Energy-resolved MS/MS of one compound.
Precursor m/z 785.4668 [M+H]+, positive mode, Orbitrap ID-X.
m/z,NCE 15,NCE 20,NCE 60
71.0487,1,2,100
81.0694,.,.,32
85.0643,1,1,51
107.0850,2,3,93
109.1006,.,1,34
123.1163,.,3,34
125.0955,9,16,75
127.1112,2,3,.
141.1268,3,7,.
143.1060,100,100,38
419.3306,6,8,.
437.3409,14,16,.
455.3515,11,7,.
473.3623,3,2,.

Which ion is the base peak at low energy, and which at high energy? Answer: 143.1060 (C8H15O2+) and 71.0487 (C4H7O+), respectively.
{"fragments": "455.3515 C30H47O3+, 437.3409 C30H45O2+, 143.1060 C8H15O2+, 125.0955 C8H13O+, 123.1163 C9H15+, 109.1006 C8H13+, 107.0850 C8H11+, 85.0643 C5H9O+", "formula": "C41H68O14", "smiles": "CC(C)(O)C1CCC(C)(C2C(O)CC3(C)C4CC(OC5OC(CO)C(O)C(O)C5O)C5C(C)(C)C(OC6OCC(O)C(O)C6O)CCC56CC46CCC23C)O1", "name": "Astragaloside IV"}
